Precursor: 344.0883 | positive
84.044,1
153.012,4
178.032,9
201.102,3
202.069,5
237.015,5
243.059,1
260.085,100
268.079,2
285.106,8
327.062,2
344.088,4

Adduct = [M+H]+
Neutral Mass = 343.0813
Formula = C17H17N3OS2
Precursor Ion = C17H18N3OS2+
Smiles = CC1=C(C(=O)Nc2ccccc2C)C(c2cccs2)NC(=S)N1
Instrument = Orbitrap ID-X
Collision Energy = NCE 15
